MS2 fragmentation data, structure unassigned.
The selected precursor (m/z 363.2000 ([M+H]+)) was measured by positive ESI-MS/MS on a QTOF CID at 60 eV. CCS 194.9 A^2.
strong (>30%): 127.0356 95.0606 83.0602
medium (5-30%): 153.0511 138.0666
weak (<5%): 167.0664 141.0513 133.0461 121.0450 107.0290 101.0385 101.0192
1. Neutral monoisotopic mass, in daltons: 362.1918
2. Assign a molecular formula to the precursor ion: C19H25F2N4O+
3. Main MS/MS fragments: 153.0511 C9H7F2+; 138.0666 C6H8N3O+; 127.0356 C7H5F2+; 95.0606 C5H7N2+; 83.0602 C4H7N2+
4. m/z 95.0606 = C5H7N2+
5. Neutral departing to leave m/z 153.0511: C10H18N4O
6. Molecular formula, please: C19H24F2N4O
7. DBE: 9
8. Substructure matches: urea, benzene ring, piperidine, pyrazole, aryl fluoride
9. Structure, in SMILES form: Cn1cc(CNC(=O)N2CCC(CCc3ccc(F)cc3F)CC2)cn1
10. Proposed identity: 4-[2-(2,4-difluorophenyl)ethyl]-N-[(1-methyl-1H-pyrazol-4-yl)methyl]piperidine-1-carboxamide
